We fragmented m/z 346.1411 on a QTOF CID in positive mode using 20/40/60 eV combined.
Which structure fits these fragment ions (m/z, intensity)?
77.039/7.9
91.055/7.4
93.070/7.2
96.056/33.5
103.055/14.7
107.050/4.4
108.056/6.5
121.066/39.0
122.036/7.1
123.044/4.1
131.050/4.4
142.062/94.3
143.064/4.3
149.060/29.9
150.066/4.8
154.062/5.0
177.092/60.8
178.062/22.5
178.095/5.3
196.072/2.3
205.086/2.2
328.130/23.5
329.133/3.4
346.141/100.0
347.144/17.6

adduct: [M+H]+
diagnostic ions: 91.055 = benzyl/tropylium, 77.039 = phenyl
formula: C17H19N3O5
smiles: CCOc1ccc2c(c1)CC(C(=O)Nc1ccn(CC(=O)O)n1)CO2
